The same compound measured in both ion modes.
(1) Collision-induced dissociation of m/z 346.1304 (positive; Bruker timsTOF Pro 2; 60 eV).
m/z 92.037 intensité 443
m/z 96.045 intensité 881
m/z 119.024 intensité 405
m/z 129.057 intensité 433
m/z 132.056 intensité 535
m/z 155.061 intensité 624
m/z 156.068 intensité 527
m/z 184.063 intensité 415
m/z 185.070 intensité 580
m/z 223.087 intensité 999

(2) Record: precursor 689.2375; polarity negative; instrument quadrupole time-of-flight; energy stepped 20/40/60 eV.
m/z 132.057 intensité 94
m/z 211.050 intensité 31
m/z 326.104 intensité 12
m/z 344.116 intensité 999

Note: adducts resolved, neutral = 345.1231 from 346.1304 as [M+H]+, 345.1224 from 689.2375 as [2M-H]-.
Formula	C19H15N5O2
Fragments	from the [2M-H]- precursor, 344.116 C19H14N5O2-, 211.050 C12H7N2O2-, 132.057 C7H6N3-
Smiles	Cc1nnc2ccc(C(=O)Nc3cccc(Oc4ccncc4)c3)cn12
